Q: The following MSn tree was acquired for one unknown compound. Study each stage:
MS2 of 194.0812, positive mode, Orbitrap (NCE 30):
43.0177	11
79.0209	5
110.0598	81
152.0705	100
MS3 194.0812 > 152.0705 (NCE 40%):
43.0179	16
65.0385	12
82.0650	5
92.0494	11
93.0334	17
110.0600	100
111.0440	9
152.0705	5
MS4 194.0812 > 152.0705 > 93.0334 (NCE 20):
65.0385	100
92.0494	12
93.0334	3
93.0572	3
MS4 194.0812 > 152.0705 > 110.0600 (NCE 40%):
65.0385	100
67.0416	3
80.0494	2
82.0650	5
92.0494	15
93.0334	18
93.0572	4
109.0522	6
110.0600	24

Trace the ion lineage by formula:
C10H12NO3+ -(C2H2O)-> C8H10NO2+ -(C2H5NO)-> C6H5O+
C10H12NO3+ -(C2H2O)-> C8H10NO2+ -(C2H2O)-> C6H8NO+
Adduct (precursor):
[M+H]+
What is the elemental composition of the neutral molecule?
C10H11NO3
Class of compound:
Benzenoids > Phenol esters
Top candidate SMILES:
CC(=O)Nc1ccc(OC(C)=O)cc1
Name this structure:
Diacetamate
